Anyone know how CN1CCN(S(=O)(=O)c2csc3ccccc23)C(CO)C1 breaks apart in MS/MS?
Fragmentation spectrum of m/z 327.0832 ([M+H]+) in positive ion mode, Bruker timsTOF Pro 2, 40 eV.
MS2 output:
(85.077, 32) [C4H9N2+]
(98.084, 5) [C5H10N2+]
(99.092, 100) [C5H11N2+]
(111.093, 6) [C6H11N2+]
(129.103, 4) [C6H13N2O+]
(133.012, 13) [C8H5S+]
(149.006, 15)
(196.973, 13) [C8H5O2S2+]
CCS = 171.8
